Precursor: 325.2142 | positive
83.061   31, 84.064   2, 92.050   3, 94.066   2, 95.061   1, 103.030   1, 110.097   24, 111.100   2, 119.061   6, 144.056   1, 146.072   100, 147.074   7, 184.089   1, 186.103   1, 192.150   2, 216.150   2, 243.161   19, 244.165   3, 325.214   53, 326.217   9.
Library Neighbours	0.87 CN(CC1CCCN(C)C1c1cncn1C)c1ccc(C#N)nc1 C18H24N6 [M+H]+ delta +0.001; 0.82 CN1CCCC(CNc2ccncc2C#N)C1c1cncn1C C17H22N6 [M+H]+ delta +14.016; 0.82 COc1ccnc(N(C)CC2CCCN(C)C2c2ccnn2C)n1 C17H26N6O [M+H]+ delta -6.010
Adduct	[M+H]+
Neutral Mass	324.2062
Formula	C18H24N6
Smiles	CN(CC1CCCN(C)C1c1cncn1C)c1ccnc(C#N)c1
Instrument	Bruker timsTOF Pro 2
Collision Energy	20/40/60 eV combined
Ccs	194.8
